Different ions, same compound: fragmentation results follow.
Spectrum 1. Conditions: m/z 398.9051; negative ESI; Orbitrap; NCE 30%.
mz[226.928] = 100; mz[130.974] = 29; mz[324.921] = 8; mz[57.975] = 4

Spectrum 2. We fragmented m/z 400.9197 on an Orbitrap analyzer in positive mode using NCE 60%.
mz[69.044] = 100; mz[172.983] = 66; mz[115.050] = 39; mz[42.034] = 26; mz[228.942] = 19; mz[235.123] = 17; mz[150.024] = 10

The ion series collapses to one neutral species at 399.9124 from 398.9051 as [M-H]-; 399.9124 from 400.9197 as [M+H]+.
formula	C12H9BrN4OS3
fragments	from the [M-H]- precursor, 226.928 C7H4BrN2S-, 130.974 C3H3N2S2-, 57.975 CNS-
smiles	c1(SCC(=O)Nc2nc3ccc(Br)cc3s2)nnc(C)s1
